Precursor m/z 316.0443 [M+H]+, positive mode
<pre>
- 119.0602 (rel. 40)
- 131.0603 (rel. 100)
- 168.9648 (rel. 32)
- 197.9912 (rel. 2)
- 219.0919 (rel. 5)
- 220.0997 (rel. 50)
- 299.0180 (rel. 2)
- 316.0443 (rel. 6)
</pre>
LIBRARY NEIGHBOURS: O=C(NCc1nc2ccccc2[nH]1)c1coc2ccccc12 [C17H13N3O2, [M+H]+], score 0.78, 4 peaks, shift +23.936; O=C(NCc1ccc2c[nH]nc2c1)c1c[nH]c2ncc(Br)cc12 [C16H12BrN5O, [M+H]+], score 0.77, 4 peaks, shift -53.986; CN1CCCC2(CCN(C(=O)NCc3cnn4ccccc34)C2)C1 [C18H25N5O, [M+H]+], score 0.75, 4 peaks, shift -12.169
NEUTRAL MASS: 315.0371
FORMULA: C15H14BrN3
RDBE: 10
SMILES: Brc1ccc(CNCc2nc3ccccc3[nH]2)cc1
INSTRUMENT: Orbitrap ID-X
COLLISION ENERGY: 30% (normalized)
